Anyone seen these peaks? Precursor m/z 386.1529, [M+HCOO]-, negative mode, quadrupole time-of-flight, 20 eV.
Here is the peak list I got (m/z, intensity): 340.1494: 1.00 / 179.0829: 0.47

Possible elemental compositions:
C16H21F2N3O3 (-1.2 ppm), C11H24FN5O4S (+4.1 ppm), C14H20F5N3O (+6.0 ppm), C12H17F2N9O (+6.7 ppm), C9H24FN9S2 (-9.7 ppm); 46 CHNOPSFCl formulas within 10 ppm
What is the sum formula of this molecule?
C16H21F2N3O3
Structure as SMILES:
N1(C(=O)NC2CCC(F)(F)CC2)CCN(C(=O)c2ccco2)CC1
Annotated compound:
N-(4,4-difluorocyclohexyl)-4-(furan-2-carbonyl)piperazine-1-carboxamide
